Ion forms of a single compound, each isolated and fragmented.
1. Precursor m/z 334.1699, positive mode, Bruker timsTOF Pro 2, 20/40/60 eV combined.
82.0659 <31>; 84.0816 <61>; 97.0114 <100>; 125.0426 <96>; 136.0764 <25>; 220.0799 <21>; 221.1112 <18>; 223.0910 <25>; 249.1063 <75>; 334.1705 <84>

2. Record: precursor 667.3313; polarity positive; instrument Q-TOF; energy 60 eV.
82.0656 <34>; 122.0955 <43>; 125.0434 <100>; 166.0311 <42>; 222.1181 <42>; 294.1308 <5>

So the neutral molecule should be 333.1626 from 334.1699 as [M+H]+; 333.1620 from 667.3313 as [2M+H]+.
Formula	C16H23N5OS
Fragments	from the [2M+H]+ precursor, 166.0311 C8H8NOS+; 125.0434 C7H9S+; 82.0656 C5H8N+
Smiles	CCC(NC(=O)c1nnn(C2CCNCC2)c1C)c1cccs1
Name	5-methyl-1-(piperidin-4-yl)-N-[1-(thiophen-2-yl)propyl]-1H-1,2,3-triazole-4-carboxamide
